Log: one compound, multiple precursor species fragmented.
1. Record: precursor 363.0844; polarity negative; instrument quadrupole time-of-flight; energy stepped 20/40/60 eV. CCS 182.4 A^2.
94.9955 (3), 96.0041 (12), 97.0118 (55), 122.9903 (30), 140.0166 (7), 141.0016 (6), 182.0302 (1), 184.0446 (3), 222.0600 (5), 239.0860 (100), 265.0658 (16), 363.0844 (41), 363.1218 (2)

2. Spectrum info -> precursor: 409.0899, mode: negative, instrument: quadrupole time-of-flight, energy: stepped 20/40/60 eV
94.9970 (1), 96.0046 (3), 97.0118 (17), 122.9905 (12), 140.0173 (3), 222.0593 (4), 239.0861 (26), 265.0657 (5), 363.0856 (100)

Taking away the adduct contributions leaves 364.0917 from 363.0844 as [M-H]-, 364.0917 from 409.0899 as [M+HCOO]-.
Formula: C17H20N2O3S2
Fragments: from the [M-H]- precursor, 265.0658 C12H13N2O3S-; 239.0860 C11H15N2O2S-; 122.9903 C6H3OS-; 97.0118 C5H5S-; 96.0041 C5H4S-
Smiles: O=C(Cc1cccs1)NCC1CN(C(=O)Cc2cccs2)CCO1
